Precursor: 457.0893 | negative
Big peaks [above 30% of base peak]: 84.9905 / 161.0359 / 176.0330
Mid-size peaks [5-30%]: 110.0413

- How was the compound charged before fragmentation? [M+Cl]-
- Theoretical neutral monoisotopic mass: 422.1202
- Molecular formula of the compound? C19H17F3N4O4
- MS2 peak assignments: 176.0330 C7H5F3NO-, 161.0359 C8H5N2O2-, 84.9905 CF3O-
- Predicted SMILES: O=C(NCCCn1nc(-c2ccco2)ccc1=O)Nc1ccc(OC(F)(F)F)cc1
- Which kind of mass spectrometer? Orbitrap ID-X
- Which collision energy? NCE 60
